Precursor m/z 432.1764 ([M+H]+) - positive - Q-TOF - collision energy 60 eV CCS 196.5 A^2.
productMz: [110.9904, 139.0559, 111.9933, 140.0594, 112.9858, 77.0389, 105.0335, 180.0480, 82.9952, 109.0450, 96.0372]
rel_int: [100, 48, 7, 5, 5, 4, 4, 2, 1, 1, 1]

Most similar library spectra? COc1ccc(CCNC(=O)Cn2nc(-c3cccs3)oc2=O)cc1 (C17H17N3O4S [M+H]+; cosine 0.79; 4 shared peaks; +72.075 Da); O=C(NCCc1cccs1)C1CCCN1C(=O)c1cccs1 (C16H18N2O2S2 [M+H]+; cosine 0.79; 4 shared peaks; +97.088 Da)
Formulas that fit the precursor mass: C12H27F2N9O2S2 (-1.4 ppm), C21H31ClFNO3S (-1.4 ppm), C22H29N3O2S2 (-2.3 ppm), C22H26FN3O3S (+2.9 ppm), C21H28ClF2NO4 (+3.8 ppm); 157 CHNOPSFCl formulas within 10 ppm
Give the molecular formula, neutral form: C22H26FN3O3S
Fragment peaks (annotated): 139.0559 C8H8FO+; 110.9904 C5H3OS+; 105.0335 C7H5O+; 77.0389 C6H5+
Output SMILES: COc1ccc(CN2CCN(C(=O)C3CCCN3C(=O)c3cccs3)CC2)cc1F
